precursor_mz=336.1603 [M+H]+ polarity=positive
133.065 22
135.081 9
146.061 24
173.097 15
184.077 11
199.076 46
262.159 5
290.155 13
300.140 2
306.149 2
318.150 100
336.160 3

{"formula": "C21H21NO3", "precursor_ion": "C21H22NO3+", "fragments": "318.150 C21H20NO2+, 290.155 C20H20NO+, 262.159 C19H20N+, 199.076 C13H11O2+, 184.077 C12H10NO+, 173.097 C12H13O+, 146.061 C9H8NO+, 133.065 C9H9O+", "smiles": "CCc1ccc(-c2ccc(C(=O)Nc3cc(CO)ccc3C)o2)cc1", "instrument": "Bruker timsTOF Pro 2", "collision_energy": "20 eV", "ccs": "190.0"}
